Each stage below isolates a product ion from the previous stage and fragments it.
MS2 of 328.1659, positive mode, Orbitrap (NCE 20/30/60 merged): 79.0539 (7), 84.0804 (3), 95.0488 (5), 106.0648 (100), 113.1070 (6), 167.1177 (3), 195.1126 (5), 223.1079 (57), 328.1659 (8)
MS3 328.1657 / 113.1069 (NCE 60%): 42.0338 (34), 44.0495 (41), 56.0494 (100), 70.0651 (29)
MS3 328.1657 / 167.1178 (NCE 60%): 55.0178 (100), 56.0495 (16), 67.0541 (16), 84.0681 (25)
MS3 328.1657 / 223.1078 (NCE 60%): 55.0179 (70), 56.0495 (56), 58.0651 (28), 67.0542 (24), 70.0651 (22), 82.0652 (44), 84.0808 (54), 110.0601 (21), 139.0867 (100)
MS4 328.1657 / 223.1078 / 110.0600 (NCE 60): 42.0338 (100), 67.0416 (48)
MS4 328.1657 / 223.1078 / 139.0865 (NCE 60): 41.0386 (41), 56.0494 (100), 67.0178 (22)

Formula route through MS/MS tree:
C18H22N3O3+, minus C12H9NO3 gives C6H13N2+
C18H22N3O3+, minus C9H7NO2 gives C9H15N2O+
C18H22N3O3+, minus C7H7N gives C11H15N2O3+, minus C5H7NO2 gives C6H8NO+
C18H22N3O3+, minus C7H7N gives C11H15N2O3+, minus C4H4O2 gives C7H11N2O+
adduct	[M+H]+
formula	C18H21N3O3
smiles	O=C(C1CC(=O)N(c2ccccc2)C1)N1CCN(C2CC2)C(=O)C1
name	1-cyclopropyl-4-(5-oxo-1-phenylpyrrolidine-3-carbonyl)piperazin-2-one
